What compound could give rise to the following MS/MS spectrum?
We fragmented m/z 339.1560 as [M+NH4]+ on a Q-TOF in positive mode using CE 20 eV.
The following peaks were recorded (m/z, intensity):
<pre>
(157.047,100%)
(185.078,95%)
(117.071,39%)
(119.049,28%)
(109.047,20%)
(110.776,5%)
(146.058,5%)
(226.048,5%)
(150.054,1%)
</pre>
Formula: C14H21F2NO3S
Smiles: O(c1ccccc1C(CC)NS(=O)(=O)CCCC)C(F)F
